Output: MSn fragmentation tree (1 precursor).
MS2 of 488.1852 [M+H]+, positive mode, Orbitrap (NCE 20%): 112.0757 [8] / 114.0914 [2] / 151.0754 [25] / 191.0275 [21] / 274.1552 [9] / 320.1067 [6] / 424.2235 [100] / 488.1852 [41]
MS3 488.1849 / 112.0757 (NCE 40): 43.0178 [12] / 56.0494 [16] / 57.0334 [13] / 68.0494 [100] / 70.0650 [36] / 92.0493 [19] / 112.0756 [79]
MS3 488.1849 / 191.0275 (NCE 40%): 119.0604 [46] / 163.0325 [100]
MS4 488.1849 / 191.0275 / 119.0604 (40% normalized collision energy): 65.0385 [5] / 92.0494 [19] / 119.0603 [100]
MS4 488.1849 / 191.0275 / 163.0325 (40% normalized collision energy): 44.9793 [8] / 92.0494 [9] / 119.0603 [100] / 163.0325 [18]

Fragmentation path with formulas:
C24H30N3O6S+, minus C18H20N2O5S gives C6H10NO+
C24H30N3O6S+, minus C15H23NO5 gives C9H7N2OS+, minus C2OS gives C7H7N2+
C24H30N3O6S+, minus C15H23NO5 gives C9H7N2OS+, minus CO gives C8H7N2S+
Assigned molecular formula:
C24H29N3O6S
Deduced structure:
COc1cc(CS(=O)(=O)c2nc3ccccc3n2CC(=O)N2CC(C)OC(C)C2)cc(OC)c1
